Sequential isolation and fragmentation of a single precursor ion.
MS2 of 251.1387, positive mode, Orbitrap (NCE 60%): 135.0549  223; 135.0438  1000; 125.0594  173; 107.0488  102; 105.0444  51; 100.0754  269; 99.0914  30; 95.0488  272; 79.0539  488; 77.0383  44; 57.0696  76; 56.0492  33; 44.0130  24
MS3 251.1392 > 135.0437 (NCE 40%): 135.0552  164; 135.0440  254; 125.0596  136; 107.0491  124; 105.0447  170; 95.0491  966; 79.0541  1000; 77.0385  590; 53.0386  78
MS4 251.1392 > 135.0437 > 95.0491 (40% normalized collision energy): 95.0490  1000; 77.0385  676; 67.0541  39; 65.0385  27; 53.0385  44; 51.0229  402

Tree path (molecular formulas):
C13H19N2O3+ -(C5H12N2O)-> C8H7O2+ -(C2O)-> C6H7O+
{"adduct": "[M+H]+", "formula": "C13H18N2O3", "smiles": "Cc1cc(C(=O)NCCCCC(N)=O)ccc1O"}
